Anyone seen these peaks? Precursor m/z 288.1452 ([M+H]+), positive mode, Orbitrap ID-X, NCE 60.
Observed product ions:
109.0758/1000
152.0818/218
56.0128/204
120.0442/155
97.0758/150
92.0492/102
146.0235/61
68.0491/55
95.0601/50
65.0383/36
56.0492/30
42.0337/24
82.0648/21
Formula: C14H17N5O2
Smiles: Cc1cc(CNC(=O)Nc2ccc(C(N)=O)cc2)n(C)n1
